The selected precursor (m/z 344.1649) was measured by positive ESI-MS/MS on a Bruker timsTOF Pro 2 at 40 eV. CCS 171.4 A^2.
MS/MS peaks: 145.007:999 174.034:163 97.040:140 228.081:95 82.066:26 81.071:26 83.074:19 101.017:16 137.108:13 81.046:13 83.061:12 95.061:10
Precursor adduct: [M+H]+
Neutral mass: 343.1566
What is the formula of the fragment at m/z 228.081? C9H14N3O2S+
Elemental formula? C15H25N3O4S
Index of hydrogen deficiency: 5
Elucidated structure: Cn1nccc1S(=O)(=O)N1CCC(OCC2CCCCO2)CC1
